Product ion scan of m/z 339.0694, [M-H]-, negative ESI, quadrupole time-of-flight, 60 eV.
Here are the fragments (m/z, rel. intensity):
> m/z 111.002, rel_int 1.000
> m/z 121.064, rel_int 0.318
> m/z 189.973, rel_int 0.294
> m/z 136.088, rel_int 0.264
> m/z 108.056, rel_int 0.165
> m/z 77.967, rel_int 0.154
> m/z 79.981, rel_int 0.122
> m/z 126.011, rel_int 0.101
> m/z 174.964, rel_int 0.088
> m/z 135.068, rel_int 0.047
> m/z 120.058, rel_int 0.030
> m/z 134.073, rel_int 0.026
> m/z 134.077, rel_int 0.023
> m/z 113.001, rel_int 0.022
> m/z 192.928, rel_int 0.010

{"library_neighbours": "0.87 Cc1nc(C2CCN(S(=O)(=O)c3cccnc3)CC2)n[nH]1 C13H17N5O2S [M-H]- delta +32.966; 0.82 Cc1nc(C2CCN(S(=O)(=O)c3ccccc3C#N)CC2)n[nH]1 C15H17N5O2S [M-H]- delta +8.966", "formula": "C14H17ClN4O2S", "rdbe": "8", "smiles": "Cc1nc(C2CCN(S(=O)(=O)c3ccc(Cl)cc3)CC2)n[nH]1"}
